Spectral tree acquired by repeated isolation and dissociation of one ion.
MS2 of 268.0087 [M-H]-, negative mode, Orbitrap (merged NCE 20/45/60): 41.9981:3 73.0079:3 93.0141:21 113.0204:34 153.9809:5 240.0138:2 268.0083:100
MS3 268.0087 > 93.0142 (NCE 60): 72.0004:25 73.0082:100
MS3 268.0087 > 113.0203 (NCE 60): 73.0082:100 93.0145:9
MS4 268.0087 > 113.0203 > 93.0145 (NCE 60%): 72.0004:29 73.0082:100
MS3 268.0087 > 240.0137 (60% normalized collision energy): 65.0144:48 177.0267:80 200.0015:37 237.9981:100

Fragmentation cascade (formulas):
C11H5ClF2N3O- -(C5H3ClFN3O)-> C6H2F-
C11H5ClF2N3O- -(C5H2ClN3O)-> C6H3F2- -(FH)-> C6H2F-
C11H5ClF2N3O- -(CO)-> C10H5ClF2N3-
What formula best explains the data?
C11H6ClF2N3O
Elucidated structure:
O=C(Nc1cnc(Cl)nc1)c1ccc(F)c(F)c1
